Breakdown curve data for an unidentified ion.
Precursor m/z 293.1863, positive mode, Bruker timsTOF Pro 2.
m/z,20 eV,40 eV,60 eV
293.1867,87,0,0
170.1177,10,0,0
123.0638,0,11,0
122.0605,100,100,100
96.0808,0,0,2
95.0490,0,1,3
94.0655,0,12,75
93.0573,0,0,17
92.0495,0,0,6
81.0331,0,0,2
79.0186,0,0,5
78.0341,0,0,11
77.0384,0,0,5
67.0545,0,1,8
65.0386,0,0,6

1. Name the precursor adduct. [M+H]+
2. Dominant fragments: 122.0605 C7H8NO+, 94.0655 C6H8N+, 93.0573 C6H7N+, 78.0341 C5H4N+
3. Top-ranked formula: C16H24N2O3
4. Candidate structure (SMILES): COc1ccc(CN2CCCC2C2COCCC2O)cn1
5. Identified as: 3-{1-[(6-methoxypyridin-3-yl)methyl]pyrrolidin-2-yl}oxan-4-ol
